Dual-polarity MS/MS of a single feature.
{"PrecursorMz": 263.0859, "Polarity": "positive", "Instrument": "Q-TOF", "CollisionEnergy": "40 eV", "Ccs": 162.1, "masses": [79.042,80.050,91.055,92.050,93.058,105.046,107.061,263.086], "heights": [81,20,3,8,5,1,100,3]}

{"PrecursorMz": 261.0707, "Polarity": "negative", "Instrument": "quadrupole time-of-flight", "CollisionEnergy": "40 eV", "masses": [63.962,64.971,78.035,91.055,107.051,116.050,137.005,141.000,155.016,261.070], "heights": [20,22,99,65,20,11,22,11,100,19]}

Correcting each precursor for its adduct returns 262.0786 from 263.0859 as [M+H]+, 262.0780 from 261.0707 as [M-H]-.
{"formula": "C13H14N2O2S", "fragments": "from the [M+H]+ precursor, 107.061 C6H7N2+, 93.058 C6H7N+, 92.050 C6H6N+, 80.050 C5H6N+, 79.042 C5H5N+", "smiles": "c1(S(=O)(=O)NCc2cccnc2)ccccc1C", "name": "2-methyl-N-[(pyridin-3-yl)methyl]benzene-1-sulfonamide"}
